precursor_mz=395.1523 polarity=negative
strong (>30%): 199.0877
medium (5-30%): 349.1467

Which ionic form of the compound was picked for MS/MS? [M+HCOO]-. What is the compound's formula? C20H19FN4O. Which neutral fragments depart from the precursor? CH2O2 (formic acid from the adduct) to 349.1467. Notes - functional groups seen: lactam, secondary amine, nitrile, benzene ring, pyridine, aryl fluoride. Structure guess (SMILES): N#Cc1ccc(CNC2CC(=O)N(C3CC3)C2c2cccnc2)cc1F. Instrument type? Bruker timsTOF Pro 2. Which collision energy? 20 eV. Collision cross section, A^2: 194.1.
